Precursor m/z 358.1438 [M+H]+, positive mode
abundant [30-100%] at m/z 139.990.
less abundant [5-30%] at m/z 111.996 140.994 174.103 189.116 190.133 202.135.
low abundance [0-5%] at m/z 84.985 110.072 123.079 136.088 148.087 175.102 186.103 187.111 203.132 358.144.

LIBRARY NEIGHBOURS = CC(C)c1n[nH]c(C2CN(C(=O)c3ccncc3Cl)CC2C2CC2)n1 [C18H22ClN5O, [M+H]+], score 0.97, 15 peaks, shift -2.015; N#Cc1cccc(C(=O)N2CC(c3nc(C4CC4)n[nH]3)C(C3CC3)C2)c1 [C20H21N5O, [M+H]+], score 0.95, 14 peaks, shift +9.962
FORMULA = C18H20ClN5O
FRAGMENTS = 190.133 C11H16N3+; 139.990 C6H3ClNO+; 111.996 C5H3ClN+
SMILES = O=C(c1ccncc1Cl)N1CC(c2nc(C3CC3)n[nH]2)C(C2CC2)C1
NAME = 3-chloro-4-[(3R,4R)-3-cyclopropyl-4-(3-cyclopropyl-1H-1,2,4-triazol-5-yl)pyrrolidine-1-carbonyl]pyridine
INSTRUMENT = Bruker timsTOF Pro 2
COLLISION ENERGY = 40 eV
CCS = 181.8
